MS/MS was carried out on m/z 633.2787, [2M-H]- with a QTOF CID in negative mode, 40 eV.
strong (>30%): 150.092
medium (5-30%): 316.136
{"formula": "C18H20FNO3", "precursor_ion": "C36H39F2N2O6-", "fragments": "150.092 C9H12NO-", "smiles": "C(NC(=O)C1CC2C=CC1CC2)C(C(=O)O)c1ccc(F)cc1"}
